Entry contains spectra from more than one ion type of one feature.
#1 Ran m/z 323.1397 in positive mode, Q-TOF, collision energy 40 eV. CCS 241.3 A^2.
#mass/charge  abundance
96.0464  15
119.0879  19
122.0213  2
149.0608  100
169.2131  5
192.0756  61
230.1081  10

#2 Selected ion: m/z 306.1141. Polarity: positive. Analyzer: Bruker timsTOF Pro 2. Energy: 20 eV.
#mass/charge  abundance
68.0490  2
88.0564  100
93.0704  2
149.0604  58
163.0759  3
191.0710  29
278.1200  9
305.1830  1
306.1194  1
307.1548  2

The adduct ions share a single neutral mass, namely 322.1324 from 323.1397 as [M+H]+, 322.1334 from 306.1141 as [M+H-NH3]+.
Which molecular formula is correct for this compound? C16H19FN2O4
Peak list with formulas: from the [M+H-NH3]+ precursor, 278.1200 C15H17FNO3+; 163.0759 C10H11O2+; 88.0564 C4H7FN+
Structural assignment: NC(=O)C1CC(F)CN1C(=O)CCc1ccc2c(c1)OCCO2
